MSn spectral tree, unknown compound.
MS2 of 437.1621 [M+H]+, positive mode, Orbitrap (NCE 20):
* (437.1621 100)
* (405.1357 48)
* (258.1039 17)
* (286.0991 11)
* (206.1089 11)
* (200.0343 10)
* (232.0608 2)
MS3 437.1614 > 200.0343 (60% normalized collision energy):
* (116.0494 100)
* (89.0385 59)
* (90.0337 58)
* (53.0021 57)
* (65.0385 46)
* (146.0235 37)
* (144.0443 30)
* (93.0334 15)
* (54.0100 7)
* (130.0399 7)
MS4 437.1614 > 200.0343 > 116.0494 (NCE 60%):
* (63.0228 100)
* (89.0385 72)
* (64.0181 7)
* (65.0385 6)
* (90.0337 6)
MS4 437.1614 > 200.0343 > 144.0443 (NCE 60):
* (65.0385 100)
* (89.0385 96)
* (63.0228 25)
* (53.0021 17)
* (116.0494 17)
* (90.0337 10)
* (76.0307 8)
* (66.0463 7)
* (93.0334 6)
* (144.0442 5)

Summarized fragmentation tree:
C23H22FN4O4+ -(C12H16FN3O)-> C11H6NO3+ -(C3O3)-> C8H6N+
C23H22FN4O4+ -(C12H16FN3O)-> C11H6NO3+ -(C2O2)-> C9H6NO+
{"formula": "C23H21FN4O4", "smiles": "CCc1c(-c2ccc(F)cc2)nn2c1NC(=O)C2CC(=O)Nc1ccccc1C(=O)OC"}
